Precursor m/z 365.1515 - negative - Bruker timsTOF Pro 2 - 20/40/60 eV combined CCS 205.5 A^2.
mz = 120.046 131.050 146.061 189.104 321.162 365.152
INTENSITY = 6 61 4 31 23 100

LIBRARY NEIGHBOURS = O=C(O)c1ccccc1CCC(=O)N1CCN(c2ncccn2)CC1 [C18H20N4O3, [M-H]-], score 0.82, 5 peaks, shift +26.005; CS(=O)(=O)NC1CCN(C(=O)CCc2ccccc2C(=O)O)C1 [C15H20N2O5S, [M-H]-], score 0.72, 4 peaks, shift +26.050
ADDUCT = [M-H]-
CANDIDATE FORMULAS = C21H22N2O4 (+2.2 ppm), C13H26N4O6S (+4.0 ppm), C12H25F3N2O7 (-7.1 ppm); 76 CHNOPSFCl formulas within 10 ppm
FORMULA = C21H22N2O4
PRECURSOR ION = C21H21N2O4-
GROUPS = carboxylic acid, amide, benzene ring, piperazine
SMILES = Cc1ccccc1CC(=O)N1CCN(C(=O)c2ccc(C(=O)O)cc2)CC1
